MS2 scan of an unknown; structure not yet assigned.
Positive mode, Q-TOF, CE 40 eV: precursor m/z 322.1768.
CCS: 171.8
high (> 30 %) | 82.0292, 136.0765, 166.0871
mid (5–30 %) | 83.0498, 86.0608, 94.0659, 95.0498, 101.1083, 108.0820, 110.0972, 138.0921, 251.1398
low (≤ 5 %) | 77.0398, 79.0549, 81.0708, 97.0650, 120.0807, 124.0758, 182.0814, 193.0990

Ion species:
[M+H]+
Molecular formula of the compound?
C16H23N3O4
Annotated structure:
Cc1cc(C2(C(=O)N3CCCNC(=O)C3C)CCOCC2)on1
